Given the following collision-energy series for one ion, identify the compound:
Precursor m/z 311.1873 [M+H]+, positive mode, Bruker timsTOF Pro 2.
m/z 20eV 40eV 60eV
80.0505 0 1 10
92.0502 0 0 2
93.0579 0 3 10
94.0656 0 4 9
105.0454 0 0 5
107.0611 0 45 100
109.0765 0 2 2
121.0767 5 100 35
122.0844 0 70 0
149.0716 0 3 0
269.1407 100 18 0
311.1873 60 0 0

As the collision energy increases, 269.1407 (C15H17N4O+) gives way to 107.0611 (C6H7N2+) as the dominant ion.
Question: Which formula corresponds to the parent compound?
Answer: C18H22N4O
Question: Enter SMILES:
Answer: CC(C)N(C)c1ccc(CNc2ccc3c(c2)C(=O)NC3)cn1
